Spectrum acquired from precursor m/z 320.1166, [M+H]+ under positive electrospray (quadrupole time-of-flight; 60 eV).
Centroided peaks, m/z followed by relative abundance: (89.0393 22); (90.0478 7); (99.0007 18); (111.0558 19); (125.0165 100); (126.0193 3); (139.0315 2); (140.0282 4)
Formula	C16H18ClN3O2
Smiles	N(Cc1cccc(Cl)c1)(C(=O)c1ccnc(OC)n1)C(C)C
